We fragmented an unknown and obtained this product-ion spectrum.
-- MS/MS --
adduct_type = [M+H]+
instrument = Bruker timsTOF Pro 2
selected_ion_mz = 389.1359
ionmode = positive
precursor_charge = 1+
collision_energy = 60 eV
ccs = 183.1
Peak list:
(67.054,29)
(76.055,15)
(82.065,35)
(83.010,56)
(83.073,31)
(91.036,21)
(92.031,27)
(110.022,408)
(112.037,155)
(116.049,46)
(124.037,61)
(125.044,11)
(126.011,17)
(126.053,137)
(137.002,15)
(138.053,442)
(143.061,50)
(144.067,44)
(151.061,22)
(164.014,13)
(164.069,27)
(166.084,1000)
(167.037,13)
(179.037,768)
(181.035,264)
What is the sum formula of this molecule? C17H20ClF3N4O. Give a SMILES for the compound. Cn1c(CNC(=O)C2CCCN(CC(F)(F)F)C2)nc2cccc(Cl)c21.
